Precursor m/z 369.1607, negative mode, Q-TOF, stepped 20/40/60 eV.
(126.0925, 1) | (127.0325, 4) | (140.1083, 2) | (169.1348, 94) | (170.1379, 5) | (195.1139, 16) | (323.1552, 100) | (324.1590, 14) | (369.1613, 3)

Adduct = [M+HCOO]-
Formula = C15H24N4O2S
Neutral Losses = CH2O2 (formic acid from the adduct) to 323.1552
Groups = amide; urea; thiazole
Smiles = Cc1ncsc1CNC(=O)NCCNC(=O)CC1CCCC1
